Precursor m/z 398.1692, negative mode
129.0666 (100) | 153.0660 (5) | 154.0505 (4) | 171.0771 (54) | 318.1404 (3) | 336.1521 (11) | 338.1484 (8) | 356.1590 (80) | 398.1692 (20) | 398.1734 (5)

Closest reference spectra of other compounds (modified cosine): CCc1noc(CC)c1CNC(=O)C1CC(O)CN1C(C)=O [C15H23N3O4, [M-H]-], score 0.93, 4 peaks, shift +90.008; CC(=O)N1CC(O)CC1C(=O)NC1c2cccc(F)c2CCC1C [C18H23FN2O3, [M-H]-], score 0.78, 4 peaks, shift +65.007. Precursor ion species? [M-H]-. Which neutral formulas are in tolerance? C24H27ClFNO (-0.1 ppm), C18H35Cl2NO2S (-0.2 ppm), C25H25N3S (-1.1 ppm), C19H24F3N3O3 (-1.3 ppm), C10H26F4N7O3P (-1.5 ppm); 49 CHNOPSFCl formulas within 5 ppm. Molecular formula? C19H24F3N3O3. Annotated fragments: 356.1590 C17H21F3N3O2-, 338.1484 C17H19F3N3O-, 336.1521 C17H20F2N3O2-, 171.0771 C7H11N2O3-, 129.0666 C5H9N2O2-. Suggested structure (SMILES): C1C(O)CN(C(C)=O)C1C(=O)NC1CN(CC(F)(F)F)CC1c1ccccc1. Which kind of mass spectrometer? Orbitrap ID-X. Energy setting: NCE 30%.
